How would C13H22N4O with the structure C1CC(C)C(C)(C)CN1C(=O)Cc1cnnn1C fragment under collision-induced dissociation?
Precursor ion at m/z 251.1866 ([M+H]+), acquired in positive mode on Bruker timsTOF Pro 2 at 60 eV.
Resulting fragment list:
**dominant (> 30 %)** 82.029 97.064 124.051
**intermediate (5–30 %)** 82.066 96.056 98.097
**minor (≤ 5 %)** 68.050 83.073 98.060 112.076 112.113 221.165
Collision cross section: 163.8
